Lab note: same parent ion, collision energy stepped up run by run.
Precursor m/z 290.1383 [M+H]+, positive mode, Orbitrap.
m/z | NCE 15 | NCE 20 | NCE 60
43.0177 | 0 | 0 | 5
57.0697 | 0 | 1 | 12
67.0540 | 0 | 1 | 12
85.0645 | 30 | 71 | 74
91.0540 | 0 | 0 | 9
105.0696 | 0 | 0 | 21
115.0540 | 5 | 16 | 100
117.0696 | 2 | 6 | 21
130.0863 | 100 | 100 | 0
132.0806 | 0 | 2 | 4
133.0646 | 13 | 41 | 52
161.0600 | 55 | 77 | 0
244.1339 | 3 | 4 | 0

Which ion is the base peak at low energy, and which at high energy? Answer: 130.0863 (C6H12NO2+) and 115.0540 (C9H7+), respectively.
1. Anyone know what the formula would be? C16H19NO4
2. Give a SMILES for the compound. O=C(NC1(C(=O)O)CCc2ccccc21)C1CCCCO1
